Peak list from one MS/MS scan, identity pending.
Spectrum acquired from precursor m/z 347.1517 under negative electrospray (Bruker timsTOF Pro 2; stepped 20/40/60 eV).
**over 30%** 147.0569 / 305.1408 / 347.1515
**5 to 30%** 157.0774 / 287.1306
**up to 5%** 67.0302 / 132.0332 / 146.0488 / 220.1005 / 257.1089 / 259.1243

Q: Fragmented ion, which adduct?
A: [M-H]-
Q: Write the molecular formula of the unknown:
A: C20H20N4O2
Q: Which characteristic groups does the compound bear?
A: amide, benzene ring, pyrazole
Q: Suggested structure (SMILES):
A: CC(=O)Nc1ccc(C)cc1NC(=O)c1ccc(Cn2cccn2)cc1
